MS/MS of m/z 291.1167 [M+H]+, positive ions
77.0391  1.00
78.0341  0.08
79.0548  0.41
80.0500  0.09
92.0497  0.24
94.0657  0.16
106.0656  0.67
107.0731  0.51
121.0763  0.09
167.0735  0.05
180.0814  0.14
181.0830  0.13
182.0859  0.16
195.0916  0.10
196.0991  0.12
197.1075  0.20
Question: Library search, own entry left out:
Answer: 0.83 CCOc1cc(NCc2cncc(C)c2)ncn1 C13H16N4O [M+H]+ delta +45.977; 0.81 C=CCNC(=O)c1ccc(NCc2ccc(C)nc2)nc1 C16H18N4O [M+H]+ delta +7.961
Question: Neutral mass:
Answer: 290.1089
Question: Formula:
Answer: C15H18N2O2S
Question: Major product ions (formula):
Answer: 107.0731 C7H9N+, 106.0656 C7H8N+, 77.0391 C6H5+
Question: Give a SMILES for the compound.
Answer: CCS(=O)(=O)c1ccccc1NCc1cncc(C)c1
Question: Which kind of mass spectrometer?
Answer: Bruker timsTOF Pro 2
Question: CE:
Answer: 60 eV
Question: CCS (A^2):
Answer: 165.1
